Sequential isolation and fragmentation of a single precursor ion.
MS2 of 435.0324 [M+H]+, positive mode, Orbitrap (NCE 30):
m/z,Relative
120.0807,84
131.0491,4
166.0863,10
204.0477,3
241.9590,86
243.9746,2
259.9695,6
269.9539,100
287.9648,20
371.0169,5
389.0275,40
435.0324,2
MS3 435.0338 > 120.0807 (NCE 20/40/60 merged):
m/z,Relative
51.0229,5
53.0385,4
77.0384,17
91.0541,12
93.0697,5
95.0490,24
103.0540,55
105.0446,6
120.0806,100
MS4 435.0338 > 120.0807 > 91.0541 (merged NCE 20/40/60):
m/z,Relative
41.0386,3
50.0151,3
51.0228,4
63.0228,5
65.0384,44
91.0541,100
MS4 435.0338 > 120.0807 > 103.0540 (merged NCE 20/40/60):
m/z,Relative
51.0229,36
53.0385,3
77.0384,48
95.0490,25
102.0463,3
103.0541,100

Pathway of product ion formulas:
C20H17Cl2N2O3S+ -(C12H7Cl2NO3S)-> C8H10N+ -(CH3N)-> C7H7+
C20H17Cl2N2O3S+ -(C12H7Cl2NO3S)-> C8H10N+ -(H3N)-> C8H7+
What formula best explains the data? C20H16Cl2N2O3S. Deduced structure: O=C(Cc1csc(-c2c(Cl)cccc2Cl)n1)NC(Cc1ccccc1)C(=O)O.
